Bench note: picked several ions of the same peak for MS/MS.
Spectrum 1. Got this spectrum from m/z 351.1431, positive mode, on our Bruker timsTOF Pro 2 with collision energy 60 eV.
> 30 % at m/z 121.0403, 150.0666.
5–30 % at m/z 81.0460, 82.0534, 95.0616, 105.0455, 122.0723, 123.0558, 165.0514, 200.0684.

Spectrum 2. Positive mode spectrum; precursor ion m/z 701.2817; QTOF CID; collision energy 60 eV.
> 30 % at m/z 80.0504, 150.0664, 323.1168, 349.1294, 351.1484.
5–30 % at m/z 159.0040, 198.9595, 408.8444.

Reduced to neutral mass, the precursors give 350.1358 from 351.1431 as [M+H]+, 350.1372 from 701.2817 as [2M+H]+.
Formula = C17H17F3N4O
Fragments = from the [2M+H]+ precursor, 150.0664 C7H8N3O+
Smiles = FC(F)(F)c1ccc2c(c1)CCN(C(=O)c1[nH]nc3c1CNCC3)C2
